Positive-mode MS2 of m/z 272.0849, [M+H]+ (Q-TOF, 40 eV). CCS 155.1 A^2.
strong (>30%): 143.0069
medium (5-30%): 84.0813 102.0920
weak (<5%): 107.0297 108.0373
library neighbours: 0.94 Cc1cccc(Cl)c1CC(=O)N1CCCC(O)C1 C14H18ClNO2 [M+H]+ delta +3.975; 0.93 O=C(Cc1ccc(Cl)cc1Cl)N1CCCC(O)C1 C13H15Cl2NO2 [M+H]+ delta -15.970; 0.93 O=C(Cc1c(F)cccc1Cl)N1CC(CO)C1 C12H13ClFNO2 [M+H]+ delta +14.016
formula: C13H15ClFNO2
fragments: 143.0069 C7H5ClF+; 102.0920 C5H12NO+; 84.0813 C5H10N+
rdbe: 6
smiles: O=C(Cc1c(F)cccc1Cl)N1CCCC1CO
